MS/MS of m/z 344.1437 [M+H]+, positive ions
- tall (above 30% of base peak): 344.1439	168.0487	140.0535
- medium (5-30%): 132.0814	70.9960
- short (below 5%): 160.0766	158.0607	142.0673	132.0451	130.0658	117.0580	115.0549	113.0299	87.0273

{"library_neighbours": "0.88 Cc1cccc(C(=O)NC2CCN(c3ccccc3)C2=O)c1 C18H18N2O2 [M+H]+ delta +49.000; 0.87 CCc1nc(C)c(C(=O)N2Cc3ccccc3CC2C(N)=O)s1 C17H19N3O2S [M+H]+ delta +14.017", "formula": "C18H21N3O2S", "fragments": "168.0487 C8H10NOS+, 142.0673 C7H12NS+, 140.0535 C7H10NS+, 132.0814 C9H10N+, 130.0658 C9H8N+", "smiles": "CCCc1nc(C)c(C(=O)N2CC(C(N)=O)Cc3ccccc32)s1", "instrument": "Bruker timsTOF Pro 2", "collision_energy": "stepped 20/40/60 eV", "ccs": "177.6"}
